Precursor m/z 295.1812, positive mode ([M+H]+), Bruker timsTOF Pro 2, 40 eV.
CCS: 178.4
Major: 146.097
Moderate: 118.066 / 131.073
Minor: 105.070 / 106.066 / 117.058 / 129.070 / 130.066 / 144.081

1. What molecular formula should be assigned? C19H22N2O
2. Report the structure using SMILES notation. CCc1ccc(NC(=O)C2CC(C)Nc3ccccc32)cc1
